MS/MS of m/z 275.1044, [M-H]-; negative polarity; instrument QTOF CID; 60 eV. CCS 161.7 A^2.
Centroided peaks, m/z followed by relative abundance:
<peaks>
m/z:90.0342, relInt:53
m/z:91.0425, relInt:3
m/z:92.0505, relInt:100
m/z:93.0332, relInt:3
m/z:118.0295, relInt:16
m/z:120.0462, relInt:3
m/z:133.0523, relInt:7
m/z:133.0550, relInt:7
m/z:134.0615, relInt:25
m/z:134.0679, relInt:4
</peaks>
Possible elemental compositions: C14H22ClFS (+0.7 ppm), C14H16N2O4 (+2.4 ppm), C10H20F3O3P (+5.3 ppm), C14H17ClN4 (-9.0 ppm); 25 CHNOPSFCl formulas within 10 ppm. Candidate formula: C14H16N2O4. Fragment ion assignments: 134.0615 C8H8NO-; 133.0550 C8H7NO-; 118.0295 C7H4NO-; 92.0505 C6H6N-; 90.0342 C6H4N-. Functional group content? ester; amide; benzene ring. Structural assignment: C=CCNC(=O)COC(=O)c1cccc(NC(C)=O)c1.
